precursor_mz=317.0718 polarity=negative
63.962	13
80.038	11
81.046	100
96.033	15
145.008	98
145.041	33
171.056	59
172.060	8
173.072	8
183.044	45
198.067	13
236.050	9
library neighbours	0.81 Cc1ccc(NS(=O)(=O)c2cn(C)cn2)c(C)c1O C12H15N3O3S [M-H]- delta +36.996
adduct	[M-H]-
candidate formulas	C14H14N4O3S (+1.3 ppm), C11H18N4O3S2 (-9.3 ppm), C10H16ClN6O2P (+9.4 ppm), C10H10N10OS (+9.7 ppm); 74 CHNOPSFCl formulas within 10 ppm
formula	C14H14N4O3S
fragments	171.056 C10H7N2O-; 145.008 C4H5N2O2S-; 81.046 C4H5N2-
smiles	C#CCNC(=O)c1ccccc1NS(=O)(=O)c1cn(C)cn1
instrument	Bruker timsTOF Pro 2
collision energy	40 eV
ccs	172.9
